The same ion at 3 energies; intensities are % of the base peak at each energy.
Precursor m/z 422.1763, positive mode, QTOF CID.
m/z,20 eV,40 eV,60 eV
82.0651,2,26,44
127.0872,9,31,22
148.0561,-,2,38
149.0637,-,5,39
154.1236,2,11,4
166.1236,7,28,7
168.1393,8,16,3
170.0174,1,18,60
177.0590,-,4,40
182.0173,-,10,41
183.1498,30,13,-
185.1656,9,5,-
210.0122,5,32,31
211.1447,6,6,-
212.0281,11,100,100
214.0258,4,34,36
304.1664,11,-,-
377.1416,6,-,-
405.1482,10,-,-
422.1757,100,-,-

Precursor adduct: [M+H]+. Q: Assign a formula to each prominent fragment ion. 405.1482 C20H23ClFN4O2+, 183.1498 C10H19N2O+, 168.1393 C10H18NO+, 154.1236 C9H16NO+, 82.0651 C5H8N+. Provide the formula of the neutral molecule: C20H25ClFN5O2. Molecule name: 2-{1-[1-(3-chloro-4-fluorophenyl)-5-methyl-1H-1,2,3-triazole-4-carbonyl]piperidin-4-yl}oxan-3-amine. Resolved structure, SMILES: C1CN(C(=O)c2nnn(-c3ccc(F)c(Cl)c3)c2C)CCC1C1OCCCC1N.
